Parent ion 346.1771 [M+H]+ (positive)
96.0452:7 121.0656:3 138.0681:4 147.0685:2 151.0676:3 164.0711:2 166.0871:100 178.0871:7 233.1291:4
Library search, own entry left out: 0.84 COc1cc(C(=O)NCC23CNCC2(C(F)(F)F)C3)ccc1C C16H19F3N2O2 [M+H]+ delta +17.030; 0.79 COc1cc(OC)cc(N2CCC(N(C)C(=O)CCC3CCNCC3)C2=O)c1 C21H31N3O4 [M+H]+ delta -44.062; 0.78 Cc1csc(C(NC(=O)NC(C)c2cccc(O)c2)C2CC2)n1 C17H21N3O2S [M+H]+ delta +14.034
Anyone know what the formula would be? C18H23N3O4
Note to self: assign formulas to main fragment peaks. 233.1291 C13H17N2O2+, 178.0871 C10H12NO2+, 166.0871 C9H12NO2+, 96.0452 C5H6NO+
Canonical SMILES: COc1cc(OC)cc(N2CCC(N(C)Cc3cnoc3C)C2=O)c1
Instrument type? Bruker timsTOF Pro 2
Which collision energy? 40 eV
CCS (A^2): 190.5
